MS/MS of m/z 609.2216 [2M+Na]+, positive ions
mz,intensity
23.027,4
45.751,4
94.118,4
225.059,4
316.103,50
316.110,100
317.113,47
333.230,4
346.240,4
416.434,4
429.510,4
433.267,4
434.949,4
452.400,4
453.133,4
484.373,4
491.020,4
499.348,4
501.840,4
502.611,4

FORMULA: C14H16FN3O3
INSTRUMENT: Bruker timsTOF Pro 2
COLLISION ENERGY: 40 eV
CCS: 234.9
